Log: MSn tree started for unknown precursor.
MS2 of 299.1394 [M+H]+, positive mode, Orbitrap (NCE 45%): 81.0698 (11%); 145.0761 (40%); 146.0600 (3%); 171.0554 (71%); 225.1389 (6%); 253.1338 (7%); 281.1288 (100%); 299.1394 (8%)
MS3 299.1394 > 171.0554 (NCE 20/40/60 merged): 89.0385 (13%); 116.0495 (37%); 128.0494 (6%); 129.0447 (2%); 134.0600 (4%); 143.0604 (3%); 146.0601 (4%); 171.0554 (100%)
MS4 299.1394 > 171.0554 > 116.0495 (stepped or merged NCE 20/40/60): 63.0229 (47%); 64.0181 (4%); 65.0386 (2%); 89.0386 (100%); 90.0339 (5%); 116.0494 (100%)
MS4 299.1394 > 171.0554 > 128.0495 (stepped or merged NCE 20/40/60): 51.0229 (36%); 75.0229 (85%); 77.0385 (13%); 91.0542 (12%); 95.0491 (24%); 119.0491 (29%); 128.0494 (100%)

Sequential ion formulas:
C17H19N2O3+ -(C7H12O2)-> C10H7N2O+ -(C2HNO)-> C8H6N+
C17H19N2O3+ -(C7H12O2)-> C10H7N2O+ -(CHNO)-> C9H6N+
{"formula": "C17H18N2O3", "smiles": "O=C(O)C1CCCCC1C(=O)Nc1cnc2ccccc2c1"}
